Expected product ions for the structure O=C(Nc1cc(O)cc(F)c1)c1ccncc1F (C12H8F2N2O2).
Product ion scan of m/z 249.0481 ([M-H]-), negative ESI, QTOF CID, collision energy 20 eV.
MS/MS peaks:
96.0254|0.164 [C5H3FN-]
152.0153|1.000 [C7H3FNO2-]
209.0356|0.027 [C12H5N2O2-]
229.0415|0.070 [C12H6FN2O2-]
249.0482|0.202 [C12H7F2N2O2-]
